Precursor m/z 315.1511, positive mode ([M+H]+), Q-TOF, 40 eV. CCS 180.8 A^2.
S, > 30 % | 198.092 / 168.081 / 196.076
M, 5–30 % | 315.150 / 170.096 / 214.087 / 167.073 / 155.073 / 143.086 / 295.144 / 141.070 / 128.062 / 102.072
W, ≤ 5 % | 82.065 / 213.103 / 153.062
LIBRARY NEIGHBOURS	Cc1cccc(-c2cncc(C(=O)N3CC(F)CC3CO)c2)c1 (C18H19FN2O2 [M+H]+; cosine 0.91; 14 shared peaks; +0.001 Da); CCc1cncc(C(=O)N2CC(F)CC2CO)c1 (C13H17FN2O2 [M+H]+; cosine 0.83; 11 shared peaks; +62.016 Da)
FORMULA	C18H19FN2O2
PRECURSOR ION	C18H20FN2O2+
FRAGMENTS	198.092 C13H12NO+; 196.076 C13H10NO+; 168.081 C12H10N+
RDBE	10
SMILES	Cc1ccc(-c2cncc(C(=O)N3CC(F)CC3CO)c2)cc1
NAME	[(2S,4S)-4-fluoro-1-[5-(4-methylphenyl)pyridine-3-carbonyl]pyrrolidin-2-yl]methanol
